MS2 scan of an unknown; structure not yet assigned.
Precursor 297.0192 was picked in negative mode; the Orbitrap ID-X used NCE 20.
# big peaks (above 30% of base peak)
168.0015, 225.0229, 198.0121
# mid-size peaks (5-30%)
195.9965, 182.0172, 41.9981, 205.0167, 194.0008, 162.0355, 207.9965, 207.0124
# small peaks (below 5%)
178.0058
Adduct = [M-H]-
Formula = C11H8ClFN4O3
Smiles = O=C(O)Cn1cc(C(=O)Nc2ccc(Cl)c(F)c2)nn1
